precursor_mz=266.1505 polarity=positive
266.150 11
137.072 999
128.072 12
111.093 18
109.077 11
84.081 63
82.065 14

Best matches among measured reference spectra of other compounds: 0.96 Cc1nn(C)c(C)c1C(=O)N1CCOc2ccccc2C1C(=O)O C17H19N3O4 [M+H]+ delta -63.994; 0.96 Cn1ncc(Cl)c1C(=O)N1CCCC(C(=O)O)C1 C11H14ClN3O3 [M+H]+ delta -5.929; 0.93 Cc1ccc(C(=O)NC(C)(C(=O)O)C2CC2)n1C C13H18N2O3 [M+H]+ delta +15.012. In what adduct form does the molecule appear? [M+H]+. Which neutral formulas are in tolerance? C13H19N3O3 (+2.2 ppm), C11H21F2N3S (+3.0 ppm), C11H24NO4P (-4.0 ppm); 10 CHNOPSFCl formulas within 10 ppm. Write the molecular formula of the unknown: C13H19N3O3. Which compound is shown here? 3-methyl-1-(1,3,5-trimethyl-1H-pyrazole-4-carbonyl)pyrrolidine-3-carboxylic acid. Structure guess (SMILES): Cc1nn(C)c(C)c1C(=O)N1CCC(C)(C(=O)O)C1. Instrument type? Bruker timsTOF Pro 2. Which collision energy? 40 eV. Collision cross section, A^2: 160.3.
